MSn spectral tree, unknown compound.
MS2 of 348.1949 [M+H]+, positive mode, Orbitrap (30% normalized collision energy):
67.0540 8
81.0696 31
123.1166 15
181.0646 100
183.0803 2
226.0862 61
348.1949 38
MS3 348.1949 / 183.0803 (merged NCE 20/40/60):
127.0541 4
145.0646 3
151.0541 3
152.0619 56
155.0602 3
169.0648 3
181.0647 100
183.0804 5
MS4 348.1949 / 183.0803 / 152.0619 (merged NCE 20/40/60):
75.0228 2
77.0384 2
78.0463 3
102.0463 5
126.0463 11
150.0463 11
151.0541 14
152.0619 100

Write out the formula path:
C23H26NO2+, minus C10H15NO gives C13H11O+, minus CH3O gives C12H8+
What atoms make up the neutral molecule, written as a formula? C23H25NO2. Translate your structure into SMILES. CC(NC(=O)C1c2ccccc2Oc2ccccc21)C1CC2CCC1C2.
